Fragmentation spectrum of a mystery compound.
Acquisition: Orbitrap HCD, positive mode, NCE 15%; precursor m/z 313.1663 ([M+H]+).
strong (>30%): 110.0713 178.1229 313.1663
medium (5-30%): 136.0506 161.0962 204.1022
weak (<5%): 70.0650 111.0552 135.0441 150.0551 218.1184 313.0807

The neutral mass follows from [M+H]+ as 313.1663 - 1.0073 = 312.1590 Da.
Note: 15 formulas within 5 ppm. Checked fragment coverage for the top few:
C8H22FN8O2P +0.9 ppm, 90%
C17H20N4O2 +1.3 ppm, 100%
C14H21FN4O3 -2.4 ppm, 100%
Coverage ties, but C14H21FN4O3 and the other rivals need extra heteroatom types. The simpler C17H20N4O2 is right (+1.3 ppm; RDBE 10).
Product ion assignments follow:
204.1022 C12H14NO2+, loss of C5H7N3
178.1229 C11H16NO+, loss of C6H5N3O
161.0962 C11H13O+, loss of C6H8N4O
136.0506 C6H6N3O+, loss of C11H15NO
110.0713 C5H8N3+, loss of C12H13NO2
Assigned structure COc1ccc(C2CCCN2C(=O)Nc2ccnc(C)n2)cc1; molecular formula C17H20N4O2.
